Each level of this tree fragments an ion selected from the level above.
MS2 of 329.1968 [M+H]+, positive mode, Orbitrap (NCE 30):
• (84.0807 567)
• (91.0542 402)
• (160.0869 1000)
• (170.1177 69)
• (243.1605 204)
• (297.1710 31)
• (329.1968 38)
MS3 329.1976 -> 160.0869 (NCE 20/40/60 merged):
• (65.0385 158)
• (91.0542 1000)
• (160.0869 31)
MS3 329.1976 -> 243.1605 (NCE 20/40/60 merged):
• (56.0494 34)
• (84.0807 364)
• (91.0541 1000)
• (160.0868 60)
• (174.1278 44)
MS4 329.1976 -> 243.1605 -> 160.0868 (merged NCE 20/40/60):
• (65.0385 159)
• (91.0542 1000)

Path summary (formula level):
C18H25N4O2+ -(C9H15NO2)-> C9H10N3+
C18H25N4O2+ -(C4H6O2)-> C14H19N4+ -(C5H9N)-> C9H10N3+
{"formula": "C18H24N4O2", "smiles": "COCCC(=O)N1CCCCC1c1nncn1Cc1ccccc1", "name": "1-[2-(4-BENZYL-4H-1,2,4-TRIAZOL-3-YL)PIPERIDIN-1-YL]-3-METHOXYPROPAN-1-ONE"}
